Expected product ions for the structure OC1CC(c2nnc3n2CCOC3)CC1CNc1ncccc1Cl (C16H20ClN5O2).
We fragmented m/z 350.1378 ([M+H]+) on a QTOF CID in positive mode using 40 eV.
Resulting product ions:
[(332.128 7) C16H19ClN5O+;(222.125 5);(204.114 100);(192.114 5) C10H14N3O+;(160.088 15) C9H10N3+;(141.022 21) C6H6ClN2+;(126.067 5) C5H8N3O+;(106.066 6)]
